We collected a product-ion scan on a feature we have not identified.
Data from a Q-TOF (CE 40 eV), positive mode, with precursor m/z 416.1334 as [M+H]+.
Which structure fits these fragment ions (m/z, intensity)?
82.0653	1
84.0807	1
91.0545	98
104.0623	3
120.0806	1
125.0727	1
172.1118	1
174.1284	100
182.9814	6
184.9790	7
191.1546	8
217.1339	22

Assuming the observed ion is [M+H]+, M is 416.1334 - 1.0073 = 415.1261 Da.
The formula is C21H26BrN3O (+0.5 ppm, RDBE 10).
Working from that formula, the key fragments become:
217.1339 C13H17N2O+, loss of C8H10BrN
191.1546 C12H19N2+, loss of C9H8BrNO
182.9814 C8H8Br+, loss of C13H19N3O
174.1284 C12H16N+, loss of C9H11BrN2O
104.0623 C8H8+, loss of C13H19BrN3O
91.0545 C7H7+, loss of C14H20BrN3O; benzyl/tropylium
Possible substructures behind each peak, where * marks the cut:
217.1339 *C(=O)NC1CCN(Cc2ccccc2)CC1
191.1546 *NC1CCN(Cc2ccccc2)CC1
182.9814 *C(C)c1ccccc1Br
174.1284 *C1CCN(Cc2ccccc2)CC1
We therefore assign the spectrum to C1CC(NC(=O)NC(C)c2ccccc2Br)CCN1Cc1ccccc1, a compound of formula C21H26BrN3O.
Chiral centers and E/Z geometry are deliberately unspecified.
